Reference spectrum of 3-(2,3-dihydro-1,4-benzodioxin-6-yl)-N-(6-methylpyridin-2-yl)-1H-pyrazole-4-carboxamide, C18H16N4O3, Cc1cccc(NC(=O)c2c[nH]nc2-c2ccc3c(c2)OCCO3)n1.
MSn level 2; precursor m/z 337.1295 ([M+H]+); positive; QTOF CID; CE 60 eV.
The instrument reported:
109.0765: 100% <C6H9N2+>; 173.0348: 95% <C9H5N2O2+>; 174.0555: 70%; 92.0501: 68% <C6H6N+>; 202.0502: 48%; 229.0616: 46% <C12H9N2O3+>; 145.0401: 40% <C8H5N2O+>; 135.0446: 22% <C8H7O2+>; 107.0132: 22% <C6H3O2+>; 157.0403: 17% <C9H5N2O+>; 147.0445: 14%; 90.0341: 12% <C6H4N+>; 117.0454: 11% <C7H5N2+>; 129.0452: 10% <C8H5N2+>; 186.0428: 9% <C10H6N2O2+>; 148.0409: 7%
